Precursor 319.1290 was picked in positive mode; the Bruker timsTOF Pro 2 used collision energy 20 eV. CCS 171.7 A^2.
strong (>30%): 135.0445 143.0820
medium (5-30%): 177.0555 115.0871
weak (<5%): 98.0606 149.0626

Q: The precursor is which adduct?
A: [M+H]+
Q: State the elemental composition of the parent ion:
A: C16H19N2O5+
Q: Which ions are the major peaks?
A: 177.0555 C10H9O3+; 143.0820 C6H11N2O2+; 135.0445 C8H7O2+; 115.0871 C5H11N2O+
Q: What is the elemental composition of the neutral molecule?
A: C16H18N2O5
Q: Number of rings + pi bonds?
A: 9
Q: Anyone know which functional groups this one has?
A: amide, imide, benzene ring
Q: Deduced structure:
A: c1(CCC(=O)N(CC)C2CC(=O)NC2=O)ccc2c(c1)OCO2
